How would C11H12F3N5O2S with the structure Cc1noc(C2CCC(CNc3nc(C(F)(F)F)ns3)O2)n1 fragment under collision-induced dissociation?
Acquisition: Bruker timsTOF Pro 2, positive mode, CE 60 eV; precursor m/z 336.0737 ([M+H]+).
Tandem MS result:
dominant [above 30% of base peak]: 208.0160 161.9932 149.9943 113.0169 111.0013 107.9717 | intermediate [5-30%]: 188.0092 86.0061
CCS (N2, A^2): 162.1
